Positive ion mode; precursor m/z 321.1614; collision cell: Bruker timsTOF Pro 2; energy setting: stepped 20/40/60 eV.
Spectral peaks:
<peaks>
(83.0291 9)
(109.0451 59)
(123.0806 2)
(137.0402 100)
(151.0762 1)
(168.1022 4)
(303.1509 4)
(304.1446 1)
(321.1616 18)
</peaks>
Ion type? [M+H]+
Write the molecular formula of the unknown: C17H21FN2O3
Please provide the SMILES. Cc1c(F)cccc1C(=O)NC1CCC(=O)NC1C1CCCO1
